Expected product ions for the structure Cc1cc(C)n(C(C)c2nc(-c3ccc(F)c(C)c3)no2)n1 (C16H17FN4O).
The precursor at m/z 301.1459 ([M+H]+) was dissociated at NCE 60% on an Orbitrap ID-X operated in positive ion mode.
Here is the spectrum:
{"productMz": [123.0912,82.0647,67.0413,42.0337,55.0540,95.0600,80.0491,97.0756], "I": [100,13,9,8,6,6,5,3]}
